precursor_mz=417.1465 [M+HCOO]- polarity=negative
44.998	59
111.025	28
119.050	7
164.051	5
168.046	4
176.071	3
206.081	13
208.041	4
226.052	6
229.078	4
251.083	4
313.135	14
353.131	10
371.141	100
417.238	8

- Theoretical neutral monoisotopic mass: 372.1485
- Suggest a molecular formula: C20H21FN2O4
- Annotated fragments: 371.141 C20H20FN2O4-; 353.131 C20H18FN2O3-; 176.071 C10H10NO2-; 119.050 C8H7O-
- Unsaturation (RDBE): 11
- What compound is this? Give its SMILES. O=C(COc1ccc(F)cc1)NCC(=O)N1CCOC(c2ccccc2)C1
- Instrument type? Orbitrap ID-X
- Collision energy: NCE 20%
